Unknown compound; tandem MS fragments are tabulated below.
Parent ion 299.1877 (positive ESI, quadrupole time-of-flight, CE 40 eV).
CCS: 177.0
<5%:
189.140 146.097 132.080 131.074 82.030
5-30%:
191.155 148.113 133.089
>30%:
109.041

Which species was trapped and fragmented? [M+H-H2O]+
Monoisotopic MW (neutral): 316.1899
Main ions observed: 109.041 C5H5N2O+
Going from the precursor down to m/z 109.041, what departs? C12H18N2
Suggest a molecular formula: C17H24N4O2
What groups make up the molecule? alcohol; urea; benzene ring; pyrrolidine; imidazole
Putative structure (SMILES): Cc1cccc2[nH]c(CNC(=O)N3CCCC3C(C)(C)O)nc12
